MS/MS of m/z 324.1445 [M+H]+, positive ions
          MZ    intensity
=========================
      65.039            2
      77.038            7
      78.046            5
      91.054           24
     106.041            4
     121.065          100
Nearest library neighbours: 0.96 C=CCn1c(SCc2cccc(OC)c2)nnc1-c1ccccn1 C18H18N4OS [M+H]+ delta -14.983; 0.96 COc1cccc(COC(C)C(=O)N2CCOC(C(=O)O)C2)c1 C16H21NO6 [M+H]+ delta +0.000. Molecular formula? C16H21NO6. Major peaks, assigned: 121.065 C8H9O+; 106.041 C7H6O+; 91.054 C7H7+; 78.046 C6H6+; 77.038 C6H5+. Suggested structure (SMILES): COc1cccc(COC(C)C(=O)N2CCOCC2C(=O)O)c1. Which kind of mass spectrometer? Bruker timsTOF Pro 2. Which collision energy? stepped 20/40/60 eV. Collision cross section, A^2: 167.0.
